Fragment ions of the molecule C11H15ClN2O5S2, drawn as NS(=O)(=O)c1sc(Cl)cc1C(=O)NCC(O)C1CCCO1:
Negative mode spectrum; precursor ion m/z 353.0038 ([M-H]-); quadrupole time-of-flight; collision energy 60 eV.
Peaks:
intense, >30%: [80.981 [C4HS-]; 77.966 [NO2S-]; 159.953 [C4H2NO2S2-]]
Collision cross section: 173.0
